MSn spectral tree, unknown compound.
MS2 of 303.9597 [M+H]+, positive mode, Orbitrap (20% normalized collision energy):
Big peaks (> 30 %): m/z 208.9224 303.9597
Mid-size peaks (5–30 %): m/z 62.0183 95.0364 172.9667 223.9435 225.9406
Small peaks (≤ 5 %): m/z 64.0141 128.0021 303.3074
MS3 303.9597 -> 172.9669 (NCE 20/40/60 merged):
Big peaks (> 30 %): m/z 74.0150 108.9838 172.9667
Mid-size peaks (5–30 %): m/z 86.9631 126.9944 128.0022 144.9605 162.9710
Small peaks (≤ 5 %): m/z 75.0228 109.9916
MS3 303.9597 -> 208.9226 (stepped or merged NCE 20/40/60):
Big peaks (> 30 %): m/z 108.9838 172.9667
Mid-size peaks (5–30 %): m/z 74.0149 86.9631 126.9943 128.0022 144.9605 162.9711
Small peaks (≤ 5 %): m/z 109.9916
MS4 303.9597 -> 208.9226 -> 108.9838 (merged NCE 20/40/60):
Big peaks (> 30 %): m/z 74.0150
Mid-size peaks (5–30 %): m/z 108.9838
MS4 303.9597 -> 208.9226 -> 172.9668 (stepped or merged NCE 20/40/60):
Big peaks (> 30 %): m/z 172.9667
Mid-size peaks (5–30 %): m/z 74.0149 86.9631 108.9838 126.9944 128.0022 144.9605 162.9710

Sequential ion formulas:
C11H8Cl2NO3S+ -(C5H5NO)-> C6H3Cl2O2S+ -(ClHO2S)-> C6H2Cl+
Formula	C11H7Cl2NO3S
Smiles	O=S(=O)(c1cc(Cl)ccc1Cl)n1ccccc1=O
